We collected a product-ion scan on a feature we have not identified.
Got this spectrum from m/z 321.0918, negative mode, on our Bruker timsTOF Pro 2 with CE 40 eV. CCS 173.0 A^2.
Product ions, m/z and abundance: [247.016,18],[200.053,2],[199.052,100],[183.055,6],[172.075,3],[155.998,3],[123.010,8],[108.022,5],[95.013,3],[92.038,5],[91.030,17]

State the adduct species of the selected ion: [M-H]-. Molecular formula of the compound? C15H18N2O4S. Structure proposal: CCOc1ccc(OCC)c(S(=O)(=O)Nc2ccccn2)c1.
